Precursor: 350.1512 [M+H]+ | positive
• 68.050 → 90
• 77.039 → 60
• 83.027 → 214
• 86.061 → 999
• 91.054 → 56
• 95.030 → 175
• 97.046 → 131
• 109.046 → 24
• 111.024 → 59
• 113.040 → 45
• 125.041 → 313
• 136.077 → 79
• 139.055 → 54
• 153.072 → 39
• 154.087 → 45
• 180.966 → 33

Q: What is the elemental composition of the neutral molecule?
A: C17H20FN3O4
Q: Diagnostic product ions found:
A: 109.046 = fluorobenzyl; 77.039 = phenyl
Q: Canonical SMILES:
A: Cc1noc(C2CC(O)CN2C(=O)CCCOc2ccccc2F)n1
Q: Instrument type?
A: Bruker timsTOF Pro 2
Q: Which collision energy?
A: 60 eV
Q: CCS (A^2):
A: 175.0
